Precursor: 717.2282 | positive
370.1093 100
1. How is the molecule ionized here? [2M+Na]+
2. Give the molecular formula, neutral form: C18H21NO4S
3. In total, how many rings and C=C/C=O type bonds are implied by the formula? 9
4. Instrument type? Bruker timsTOF Pro 2
5. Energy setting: 40 eV
6. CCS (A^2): 259.1
